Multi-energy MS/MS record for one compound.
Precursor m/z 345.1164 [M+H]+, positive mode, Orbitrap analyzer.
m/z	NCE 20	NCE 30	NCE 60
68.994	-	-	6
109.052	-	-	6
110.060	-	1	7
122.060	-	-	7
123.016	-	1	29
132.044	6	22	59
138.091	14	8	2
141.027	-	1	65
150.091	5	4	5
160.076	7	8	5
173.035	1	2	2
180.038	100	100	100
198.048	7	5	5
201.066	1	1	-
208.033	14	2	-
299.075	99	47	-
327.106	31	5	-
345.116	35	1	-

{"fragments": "327.106 C14H14F3N4O2+; 299.075 C12H10F3N4O2+; 208.033 C6H5F3N3O2+; 180.038 C5H5F3N3O+; 138.091 C8H12NO+; 132.044 C8H6NO+", "formula": "C14H15F3N4O3", "smiles": "CCOc1ccccc1NC(=O)Cn1nc(C(F)(F)F)n(C)c1=O"}
